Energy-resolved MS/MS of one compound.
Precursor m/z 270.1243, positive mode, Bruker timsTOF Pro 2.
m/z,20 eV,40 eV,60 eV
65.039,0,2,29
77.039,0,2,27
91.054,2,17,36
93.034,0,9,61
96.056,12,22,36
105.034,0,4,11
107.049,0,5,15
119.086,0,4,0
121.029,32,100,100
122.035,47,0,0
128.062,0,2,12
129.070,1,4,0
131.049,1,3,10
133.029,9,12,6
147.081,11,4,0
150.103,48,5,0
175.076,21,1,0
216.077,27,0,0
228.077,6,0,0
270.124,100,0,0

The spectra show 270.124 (C15H16N3O2+) as the strongest signal at low energy, with 121.029 (C7H5O2+) taking its place at high energy.
{"adduct": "[M+H]+", "fragments": "216.077 C11H10N3O2+; 175.076 C11H11O2+; 147.081 C10H11O+; 133.029 C8H5O2+; 128.062 C10H8+; 122.035 C5H4N3O+; 121.029 C7H5O2+; 107.049 C7H7O+", "formula": "C15H15N3O2", "smiles": "O=C(Nc1cnccn1)c1ccccc1OCC1CC1"}
